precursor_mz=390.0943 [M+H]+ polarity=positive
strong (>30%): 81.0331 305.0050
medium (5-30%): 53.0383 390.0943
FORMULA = C18H19N3O3S2
SMILES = O=C(CSc1nc2ccsc2c(=O)n1Cc1ccco1)NC1CCCC1
INSTRUMENT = Orbitrap ID-X
COLLISION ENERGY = NCE 15/20/60 merged
